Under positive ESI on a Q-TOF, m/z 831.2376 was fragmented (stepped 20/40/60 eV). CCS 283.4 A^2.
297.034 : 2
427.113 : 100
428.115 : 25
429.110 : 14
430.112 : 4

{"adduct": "[2M+Na]+", "formula": "C20H24N2O3S2", "precursor_ion": "C40H48N4NaO6S4+", "groups": "amide; sulfonamide; benzene ring; piperidine; thiophene", "smiles": "O=C(NC1CCCc2ccccc21)c1sccc1S(=O)(=O)N1CCCCC1", "name": "3-(piperidine-1-sulfonyl)-N-(1,2,3,4-tetrahydronaphthalen-1-yl)thiophene-2-carboxamide"}
